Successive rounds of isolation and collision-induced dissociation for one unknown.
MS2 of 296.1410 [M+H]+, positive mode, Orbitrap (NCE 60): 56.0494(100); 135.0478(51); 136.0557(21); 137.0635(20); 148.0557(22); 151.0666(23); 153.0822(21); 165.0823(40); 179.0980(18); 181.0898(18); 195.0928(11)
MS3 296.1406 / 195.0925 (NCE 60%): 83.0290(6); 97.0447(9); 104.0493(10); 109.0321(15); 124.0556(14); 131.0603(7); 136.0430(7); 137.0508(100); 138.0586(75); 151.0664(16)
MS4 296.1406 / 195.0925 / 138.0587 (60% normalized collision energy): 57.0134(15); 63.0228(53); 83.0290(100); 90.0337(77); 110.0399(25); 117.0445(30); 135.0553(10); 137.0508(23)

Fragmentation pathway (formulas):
C14H19FN3O3+, minus C4H7NO2 gives C10H12FN2O+, minus C3H5O gives C7H7FN2+
{"formula": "C14H18FN3O3", "smiles": "NCC1CN(c2ccc(N3CCOCC3)c(F)c2)C(=O)O1"}
